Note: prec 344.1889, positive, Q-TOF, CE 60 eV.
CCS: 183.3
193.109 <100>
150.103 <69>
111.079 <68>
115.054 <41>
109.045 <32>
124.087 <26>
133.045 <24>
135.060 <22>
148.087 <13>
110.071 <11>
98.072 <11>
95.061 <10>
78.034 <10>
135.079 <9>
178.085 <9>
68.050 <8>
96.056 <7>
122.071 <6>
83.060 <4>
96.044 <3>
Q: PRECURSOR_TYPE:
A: [M+H]+
Q: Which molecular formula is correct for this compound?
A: C18H22FN5O
Q: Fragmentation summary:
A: 193.109 C9H13N4O+, 150.103 C8H12N3+, 124.087 C6H10N3+, 115.054 C9H7+, 109.045 C7H6F+
Q: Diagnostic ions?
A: 109.045 = fluorobenzyl
Q: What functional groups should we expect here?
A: urea; benzene ring; aryl fluoride
Q: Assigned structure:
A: CCc1nc2n(n1)CC(NC(=O)NC1CC1c1cccc(F)c1)CC2
Q: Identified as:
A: 1-{2-ethyl-5H,6H,7H,8H-[1,2,4]triazolo[1,5-a]pyridin-6-yl}-3-[(1R,2S)-2-(3-fluorophenyl)cyclopropyl]urea
